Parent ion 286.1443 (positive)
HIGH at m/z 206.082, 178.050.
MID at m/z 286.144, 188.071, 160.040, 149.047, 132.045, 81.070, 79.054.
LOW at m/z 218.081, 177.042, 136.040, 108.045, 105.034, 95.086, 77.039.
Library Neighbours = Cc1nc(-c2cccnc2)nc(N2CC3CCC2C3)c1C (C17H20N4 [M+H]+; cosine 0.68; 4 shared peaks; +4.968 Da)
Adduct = [M+H-NH3]+
Neutral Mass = 302.1630
Formula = C17H22N2O3
Fragments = 206.082 C11H12NO3+; 178.050 C9H8NO3+; 160.040 C9H6NO2+; 132.045 C8H6NO+; 81.070 C6H9+
Diagnostic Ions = 105.034 = benzoyl; 77.039 = phenyl
Smiles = CCOc1ccc(NC(=O)C2CC23CCCC3)c(C(N)=O)c1
Name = N-(2-carbamoyl-4-ethoxyphenyl)spiro[2.4]heptane-1-carboxamide
Instrument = Bruker timsTOF Pro 2
Collision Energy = 20/40/60 eV combined
Ccs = 172.0
